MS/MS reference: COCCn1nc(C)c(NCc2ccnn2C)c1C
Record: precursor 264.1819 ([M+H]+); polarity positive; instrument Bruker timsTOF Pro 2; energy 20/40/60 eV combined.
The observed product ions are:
strong (>30%): 95.061 169.122 264.182
medium (5-30%): 83.061 111.080 124.087 168.113 182.130
weak (<5%): 69.045 97.077 107.061 110.072 128.095 139.112
CCS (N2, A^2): 159.4
